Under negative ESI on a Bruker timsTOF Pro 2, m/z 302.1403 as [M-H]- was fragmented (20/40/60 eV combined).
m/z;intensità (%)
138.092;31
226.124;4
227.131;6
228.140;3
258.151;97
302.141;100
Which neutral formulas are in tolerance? C17H21NO4 (+1.7 ppm), C18H17N5 (-2.7 ppm), C15H26FNS2 (-4.9 ppm); 23 CHNOPSFCl formulas within 10 ppm
MolecularFormula: C17H21NO4
Losses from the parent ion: CO2 (carbon dioxide) to 258.151
What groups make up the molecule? carboxylic acid; amide; methoxy; benzene ring
2D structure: C1CC2(C(=O)Nc3cc(COC)cc(C(=O)O)c3)CCC1C2
Name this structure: 3-{bicyclo[2.2.1]heptane-1-amido}-5-(methoxymethyl)benzoic acid
